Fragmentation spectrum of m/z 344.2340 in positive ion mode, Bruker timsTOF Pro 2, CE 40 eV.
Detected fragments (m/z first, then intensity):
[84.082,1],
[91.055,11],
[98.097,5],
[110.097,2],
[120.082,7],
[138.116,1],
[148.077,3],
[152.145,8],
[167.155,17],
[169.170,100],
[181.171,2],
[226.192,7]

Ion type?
[M+H]+
So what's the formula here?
C20H29N3O2
Elucidated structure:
CCC1CN2CCCCC2CN1C(=O)CNC(=O)Cc1ccccc1
